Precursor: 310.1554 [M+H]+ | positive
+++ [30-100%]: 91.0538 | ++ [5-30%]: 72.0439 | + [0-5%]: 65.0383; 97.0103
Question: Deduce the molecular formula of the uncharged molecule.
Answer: C18H19N3O2
Question: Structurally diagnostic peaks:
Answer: 91.0538 = benzyl/tropylium
Question: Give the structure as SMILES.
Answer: C(=O)(c1cc(O)c2nc(C)n(Cc3ccccc3)c2c1)N(C)C
Question: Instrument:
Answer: Orbitrap ID-X
Question: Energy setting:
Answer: NCE 60
